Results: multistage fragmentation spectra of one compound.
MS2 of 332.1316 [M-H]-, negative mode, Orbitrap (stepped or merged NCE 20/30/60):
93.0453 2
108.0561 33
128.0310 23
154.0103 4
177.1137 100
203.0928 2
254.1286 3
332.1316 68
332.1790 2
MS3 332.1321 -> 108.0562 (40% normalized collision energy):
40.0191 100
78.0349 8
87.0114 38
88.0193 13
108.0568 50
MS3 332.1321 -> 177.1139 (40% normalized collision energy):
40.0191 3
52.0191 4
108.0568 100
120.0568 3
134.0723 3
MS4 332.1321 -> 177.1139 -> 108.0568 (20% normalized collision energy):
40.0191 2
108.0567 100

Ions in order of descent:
C16H16F2N5O- -(C11H10F2N2O)-> C5H6N3-
C16H16F2N5O- -(C7H3F2NO)-> C9H13N4- -(C4H7N)-> C5H6N3-
Formula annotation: C16H17F2N5O
Putative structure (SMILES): c1(NC(=O)N2CCN(c3ccc(C)nn3)CC2)cc(F)cc(F)c1
